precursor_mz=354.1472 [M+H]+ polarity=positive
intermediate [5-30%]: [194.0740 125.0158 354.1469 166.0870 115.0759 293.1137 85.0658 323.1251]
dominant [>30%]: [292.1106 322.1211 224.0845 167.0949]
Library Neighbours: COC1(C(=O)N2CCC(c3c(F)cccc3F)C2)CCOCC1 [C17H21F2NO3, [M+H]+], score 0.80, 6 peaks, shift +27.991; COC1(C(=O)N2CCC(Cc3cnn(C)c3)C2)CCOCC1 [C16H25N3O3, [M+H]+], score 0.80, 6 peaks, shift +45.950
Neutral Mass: 353.1394
Candidate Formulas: C18H24ClNO4 (+1.5 ppm), C16H26ClF2NOS (+2.1 ppm), C13H21F6NO3 (-7.5 ppm); 63 CHNOPSFCl formulas within 10 ppm
Formula: C18H24ClNO4
Precursor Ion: C18H25ClNO4+
Fragments: 322.1211 C17H21ClNO3+, 292.1106 C16H19ClNO2+, 224.0845 C12H15ClNO+, 194.0740 C11H13ClN+, 167.0949 C9H13NO2+
Smiles: OC1(Cc2cccc(Cl)c2)CCN(C(=O)C2(OC)CCOCC2)C1
Instrument: Bruker timsTOF Pro 2
Collision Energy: 20/40/60 eV combined
Ccs: 181.8
